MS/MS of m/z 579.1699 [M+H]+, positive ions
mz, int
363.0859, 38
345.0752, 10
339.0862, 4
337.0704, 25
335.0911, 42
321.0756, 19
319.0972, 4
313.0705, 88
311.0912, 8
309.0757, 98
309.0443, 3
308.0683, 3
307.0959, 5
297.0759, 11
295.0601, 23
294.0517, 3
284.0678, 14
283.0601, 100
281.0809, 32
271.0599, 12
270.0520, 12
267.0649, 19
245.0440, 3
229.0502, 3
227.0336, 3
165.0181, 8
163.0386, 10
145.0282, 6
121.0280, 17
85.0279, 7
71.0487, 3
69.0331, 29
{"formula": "C27H30O14", "fragments": "363.0859 C21H15O6+; 335.0911 C20H15O5+; 313.0705 C17H13O6+; 309.0757 C18H13O5+; 283.0601 C16H11O5+", "class": "Phenylpropanoids and polyketides > Flavonoids > Flavonoid glycosides", "smiles": "CC1OC(Oc2cc(O)c3c(=O)cc(-c4ccc(O)cc4)oc3c2C2OC(CO)C(O)C(O)C2O)C(O)C(O)C1O", "instrument": "Orbitrap ID-X", "collision_energy": "NCE 60%"}
